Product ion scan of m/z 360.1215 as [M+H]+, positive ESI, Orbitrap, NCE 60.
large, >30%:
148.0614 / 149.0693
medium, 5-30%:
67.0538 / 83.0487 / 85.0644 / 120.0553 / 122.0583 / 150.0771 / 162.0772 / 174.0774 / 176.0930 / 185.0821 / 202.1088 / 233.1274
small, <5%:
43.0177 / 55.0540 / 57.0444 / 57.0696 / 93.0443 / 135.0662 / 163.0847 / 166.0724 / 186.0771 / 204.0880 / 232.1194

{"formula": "C17H18ClN5O2", "smiles": "Nc1ncnc2c1c(COc1cccc(Cl)c1)nn2C1CCOCC1"}
